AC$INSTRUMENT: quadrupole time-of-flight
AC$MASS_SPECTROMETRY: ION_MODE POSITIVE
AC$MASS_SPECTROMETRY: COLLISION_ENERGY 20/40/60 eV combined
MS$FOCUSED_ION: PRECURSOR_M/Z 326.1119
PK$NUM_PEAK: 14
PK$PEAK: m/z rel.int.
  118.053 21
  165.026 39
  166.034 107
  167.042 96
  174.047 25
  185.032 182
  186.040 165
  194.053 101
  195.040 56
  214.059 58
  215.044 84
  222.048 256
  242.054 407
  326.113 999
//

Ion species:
[M+H]+
What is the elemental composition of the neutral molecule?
C15H14F3N3O2
2D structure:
O=C(c1ccc2nc(C(F)(F)F)cn2c1)N1CC2(CCCO2)C1
